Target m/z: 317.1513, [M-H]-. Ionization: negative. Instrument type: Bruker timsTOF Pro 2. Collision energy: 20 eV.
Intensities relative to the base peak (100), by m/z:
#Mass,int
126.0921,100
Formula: C17H22N2O4
Groups: carboxylic acid; amide; tertiary amine; benzene ring; piperidine
Smiles: O=C(O)C1c2ccccc2OCCN1CC(=O)N1CCCCC1
